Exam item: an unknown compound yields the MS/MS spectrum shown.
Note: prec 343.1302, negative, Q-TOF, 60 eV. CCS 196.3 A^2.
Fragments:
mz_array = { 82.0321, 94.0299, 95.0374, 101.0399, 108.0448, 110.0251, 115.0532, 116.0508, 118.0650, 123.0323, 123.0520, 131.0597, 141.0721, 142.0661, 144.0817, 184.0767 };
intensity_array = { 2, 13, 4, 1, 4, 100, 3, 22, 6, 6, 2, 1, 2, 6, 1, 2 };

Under [M-H]-, neutral M equals 343.1302 + 1.0073 = 344.1375 Da.
My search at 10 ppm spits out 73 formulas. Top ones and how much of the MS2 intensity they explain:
C18H20N2O5 +0.7 ppm, 99%
C11H20N8O3S -1.3 ppm, 100%
C12H21N6O4P +3.7 ppm, 100%
Fragments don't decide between C18H20N2O5 and C11H20N8O3S here. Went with C18H20N2O5 (+0.7 ppm, RDBE 10).
Peak-by-peak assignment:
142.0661 C10H8N-, loss of C8H11NO5
123.0323 C6H5NO2-, loss of C12H14NO3
118.0650 C8H8N-, loss of C10H11NO5
116.0508 C8H6N-, loss of C10H13NO5
110.0251 C5H4NO2-, loss of C13H15NO3
95.0374 C5H5NO-, loss of C13H14NO4
94.0299 C5H4NO-, loss of C13H15NO4
Which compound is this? 5-{[2-(morpholin-4-yl)-2-phenylethyl]carbamoyl}furan-3-carboxylic acid, C18H20N2O5, SMILES O=C(O)c1coc(C(=O)NCC(c2ccccc2)N2CCOCC2)c1.
